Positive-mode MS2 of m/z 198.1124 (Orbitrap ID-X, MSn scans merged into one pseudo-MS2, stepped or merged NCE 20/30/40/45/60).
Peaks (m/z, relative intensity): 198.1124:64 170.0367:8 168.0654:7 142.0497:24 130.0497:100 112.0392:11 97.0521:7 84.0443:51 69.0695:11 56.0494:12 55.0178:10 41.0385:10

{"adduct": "[M+H]+", "precursor_ion": "C10H16NO3+", "fragments": "142.0497 C6H8NO3+, 130.0497 C5H8NO3+, 84.0443 C4H6NO+", "formula": "C10H15NO3", "groups": "carboxylic acid, lactam", "smiles": "O=C(O)C1CC(=O)N(C2CCCC2)C1"}
